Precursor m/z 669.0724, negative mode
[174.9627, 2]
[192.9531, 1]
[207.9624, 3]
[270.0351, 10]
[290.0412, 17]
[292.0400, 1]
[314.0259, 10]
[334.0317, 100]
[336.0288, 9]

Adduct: [2M-H]-
Neutral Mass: 335.0394
Formula: C13H15ClFNO4S
Fragments: 314.0259 C13H13ClNO4S-
Smiles: O=C(O)CCC1CCCN1S(=O)(=O)c1cccc(Cl)c1F
Name: 3-[1-(3-chloro-2-fluorobenzenesulfonyl)pyrrolidin-2-yl]propanoic acid
Instrument: Bruker timsTOF Pro 2
Collision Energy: 40 eV
Ccs: 230.6
